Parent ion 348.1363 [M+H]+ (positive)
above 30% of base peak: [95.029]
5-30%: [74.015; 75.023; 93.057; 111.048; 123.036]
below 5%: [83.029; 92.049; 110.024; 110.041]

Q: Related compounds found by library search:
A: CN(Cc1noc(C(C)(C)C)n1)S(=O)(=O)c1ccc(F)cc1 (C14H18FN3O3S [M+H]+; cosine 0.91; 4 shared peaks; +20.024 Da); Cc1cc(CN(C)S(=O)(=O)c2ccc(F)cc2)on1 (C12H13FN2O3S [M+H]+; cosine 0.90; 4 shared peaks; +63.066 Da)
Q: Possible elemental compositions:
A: C10H18FN9O2S (+0.6 ppm), C11H22N7O2PS (-0.9 ppm), C17H18FN3O4 (+2.6 ppm), C17H19ClFN5 (-6.6 ppm); 74 CHNOPSFCl formulas within 10 ppm
Q: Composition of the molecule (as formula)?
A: C17H18FN3O4
Q: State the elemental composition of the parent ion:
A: C17H19FN3O4+
Q: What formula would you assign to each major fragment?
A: 95.029 C6H4F+, 93.057 C6H7N+, 75.023 C6H3+
Q: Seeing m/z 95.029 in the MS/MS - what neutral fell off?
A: C11H15N3O4
Q: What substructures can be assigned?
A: amide; methoxy; benzene ring; aryl fluoride
Q: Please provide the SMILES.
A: N(CC1CCCO1)C(=O)c1nn(-c2ccc(F)cc2)c(OC)cc1=O
Q: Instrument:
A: Bruker timsTOF Pro 2
Q: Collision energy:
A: 60 eV
Q: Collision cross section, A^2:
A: 183.4
